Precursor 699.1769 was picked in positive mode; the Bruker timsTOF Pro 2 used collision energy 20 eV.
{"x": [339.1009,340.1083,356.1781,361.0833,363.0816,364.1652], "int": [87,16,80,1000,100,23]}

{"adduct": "[2M+Na]+", "formula": "C15H18N2O5S", "precursor_ion": "C30H36N4NaO10S2+"}
